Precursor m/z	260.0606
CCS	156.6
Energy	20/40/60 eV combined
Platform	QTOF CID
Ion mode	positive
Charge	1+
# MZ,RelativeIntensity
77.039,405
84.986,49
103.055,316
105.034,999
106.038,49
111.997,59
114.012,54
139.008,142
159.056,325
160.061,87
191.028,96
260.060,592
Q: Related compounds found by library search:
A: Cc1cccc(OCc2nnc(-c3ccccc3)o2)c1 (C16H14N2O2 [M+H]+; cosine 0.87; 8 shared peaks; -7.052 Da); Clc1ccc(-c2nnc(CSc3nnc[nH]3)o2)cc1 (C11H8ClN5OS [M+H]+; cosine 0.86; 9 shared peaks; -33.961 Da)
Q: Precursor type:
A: [M+H]+
Q: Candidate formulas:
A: C11H9N5OS (+2.1 ppm), C9H16Cl2FNO2 (-3.4 ppm), C16H6FN3 (-4.8 ppm), C8H7F2N5O3 (+6.3 ppm), C13H7F2N3O (-9.2 ppm); 26 CHNOPSFCl formulas within 10 ppm
Q: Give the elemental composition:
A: C11H9N5OS
Q: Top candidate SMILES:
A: c1ccc(-c2nnc(CSc3nnc[nH]3)o2)cc1
